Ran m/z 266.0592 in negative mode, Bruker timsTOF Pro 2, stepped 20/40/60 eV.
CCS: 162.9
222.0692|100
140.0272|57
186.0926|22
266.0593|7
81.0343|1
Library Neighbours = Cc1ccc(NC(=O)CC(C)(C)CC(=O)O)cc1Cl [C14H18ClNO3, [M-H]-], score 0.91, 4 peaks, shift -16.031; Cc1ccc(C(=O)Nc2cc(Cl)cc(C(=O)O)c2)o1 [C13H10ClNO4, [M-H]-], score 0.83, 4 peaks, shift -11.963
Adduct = [M-H]-
Candidate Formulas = C13H14ClNO3 (+1.0 ppm), C12H14NO4P (+1.6 ppm), C9H12F3N3OS (+4.3 ppm), C11H11ClFN5 (-8.3 ppm); 26 CHNOPSFCl formulas within 10 ppm
Formula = C13H14ClNO3
Fragments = 222.0692 C12H13ClNO-, 186.0926 C12H12NO-, 140.0272 C7H7ClN-
Groups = carboxylic acid, amide, benzene ring, aryl chloride
Smiles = Cc1ccc(NC(=O)C2(C(=O)O)CC2C)cc1Cl
